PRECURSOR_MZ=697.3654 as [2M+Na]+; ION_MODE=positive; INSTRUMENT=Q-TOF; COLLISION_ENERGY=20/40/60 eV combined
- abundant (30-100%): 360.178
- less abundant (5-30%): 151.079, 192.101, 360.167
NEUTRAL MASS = 337.1889
FORMULA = C18H27NO5
FRAGMENTS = 360.178 C18H27NNaO5+, 192.101 C11H14NO2+
RDBE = 6
NAME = 3-ethoxy-2,2-dimethyl-1-[2-methyl-5-(propan-2-yl)furan-3-amido]cyclobutane-1-carboxylic acid
SMILES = CCOC1CC(NC(=O)c2cc(C(C)C)oc2C)(C(=O)O)C1(C)C
